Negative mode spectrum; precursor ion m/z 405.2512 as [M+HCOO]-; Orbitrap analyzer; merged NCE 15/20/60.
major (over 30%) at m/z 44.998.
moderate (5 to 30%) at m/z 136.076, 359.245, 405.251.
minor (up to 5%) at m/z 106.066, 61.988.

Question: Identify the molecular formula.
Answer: C20H32N4O2
Question: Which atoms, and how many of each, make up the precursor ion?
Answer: C21H33N4O4-
Question: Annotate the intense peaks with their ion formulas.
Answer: 359.245 C20H31N4O2-; 136.076 C8H10NO-; 106.066 C7H8N-
Question: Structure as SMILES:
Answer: COCc1cccc(NC(=O)NC2CCN(C3CCN(C)CC3)CC2)c1
